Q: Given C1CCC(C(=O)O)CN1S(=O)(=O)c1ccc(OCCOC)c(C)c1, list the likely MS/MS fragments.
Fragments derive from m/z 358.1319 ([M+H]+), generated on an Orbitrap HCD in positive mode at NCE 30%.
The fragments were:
312.127 = 0.36 = C15H22NO4S+, 260.165 = 0.05, 229.053 = 1.00 = C10H13O4S+, 201.115 = 0.02, 183.102 = 0.02, 181.086 = 0.05, 171.011 = 0.02 = C7H7O3S+, 112.076 = 0.07 = C6H10NO+, 107.049 = 0.02 = C7H7O+, 84.081 = 0.10 = C5H10N+, 82.065 = 0.08 = C5H8N+, 59.049 = 0.14 = C3H7O+
